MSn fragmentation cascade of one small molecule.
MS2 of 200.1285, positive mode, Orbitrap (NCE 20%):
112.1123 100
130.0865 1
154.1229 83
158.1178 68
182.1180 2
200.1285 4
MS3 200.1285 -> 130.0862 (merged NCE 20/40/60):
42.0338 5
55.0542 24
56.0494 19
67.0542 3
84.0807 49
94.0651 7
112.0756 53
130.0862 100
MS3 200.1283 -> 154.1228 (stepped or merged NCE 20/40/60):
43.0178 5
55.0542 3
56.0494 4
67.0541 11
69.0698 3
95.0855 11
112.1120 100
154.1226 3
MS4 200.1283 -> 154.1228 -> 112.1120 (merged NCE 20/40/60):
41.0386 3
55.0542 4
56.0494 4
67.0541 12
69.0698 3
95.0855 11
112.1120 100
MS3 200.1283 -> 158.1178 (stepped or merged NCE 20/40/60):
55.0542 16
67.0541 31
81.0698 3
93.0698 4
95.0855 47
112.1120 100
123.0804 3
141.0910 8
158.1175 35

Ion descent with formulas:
C10H18NO3+ -(C4H6O)-> C6H12NO2+
C10H18NO3+ -(CH2O2)-> C9H16NO+ -(C2H2O)-> C7H14N+
C10H18NO3+ -(C2H2O)-> C8H16NO2+
Question: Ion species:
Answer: [M+H]+
Question: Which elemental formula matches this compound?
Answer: C10H17NO3
Question: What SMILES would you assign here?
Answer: CC(=O)NC1(C(=O)O)CCCCCC1
